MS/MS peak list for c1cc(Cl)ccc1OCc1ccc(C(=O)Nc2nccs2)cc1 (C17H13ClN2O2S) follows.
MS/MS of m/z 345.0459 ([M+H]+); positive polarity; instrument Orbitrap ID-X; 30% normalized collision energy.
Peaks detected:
+++ (above 30% of base peak)	118.0410,245.0364
++ (5-30%)	218.0510,345.0454
+ (below 5%)	200.0401,217.0423,327.0358
